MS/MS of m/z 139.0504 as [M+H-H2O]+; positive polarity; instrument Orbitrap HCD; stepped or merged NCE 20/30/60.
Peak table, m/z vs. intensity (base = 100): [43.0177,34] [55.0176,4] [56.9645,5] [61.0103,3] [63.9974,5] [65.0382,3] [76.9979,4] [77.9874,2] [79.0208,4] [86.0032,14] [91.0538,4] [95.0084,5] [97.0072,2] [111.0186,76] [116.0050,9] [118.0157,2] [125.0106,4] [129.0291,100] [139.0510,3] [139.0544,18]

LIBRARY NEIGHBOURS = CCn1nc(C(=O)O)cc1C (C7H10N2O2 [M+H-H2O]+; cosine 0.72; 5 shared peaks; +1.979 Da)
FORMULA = C6H8N2O3
NEUTRAL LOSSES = C2H4 (ethylene) to 111.0186
SMILES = CCn1[nH]c(C(=O)O)cc1=O
